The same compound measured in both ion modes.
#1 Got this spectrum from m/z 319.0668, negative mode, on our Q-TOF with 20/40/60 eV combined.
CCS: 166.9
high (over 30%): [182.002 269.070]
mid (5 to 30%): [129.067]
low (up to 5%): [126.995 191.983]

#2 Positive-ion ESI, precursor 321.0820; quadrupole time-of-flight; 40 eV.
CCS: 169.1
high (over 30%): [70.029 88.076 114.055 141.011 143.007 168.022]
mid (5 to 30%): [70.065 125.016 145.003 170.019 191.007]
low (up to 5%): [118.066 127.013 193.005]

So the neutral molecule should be 320.0741 from 319.0668 as [M-H]-, 320.0747 from 321.0820 as [M+H]+.
{"formula": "C13H15ClF2N2O3", "fragments": "from the [M+H]+ precursor, 191.007 C8H6ClF2O+, 168.022 C8H7ClNO+, 114.055 C5H8NO2+, 88.076 C4H10NO+, 70.029 C3H4NO+", "smiles": "C1CN(C(=O)NCc2cc(Cl)ccc2OC(F)F)CCO1"}
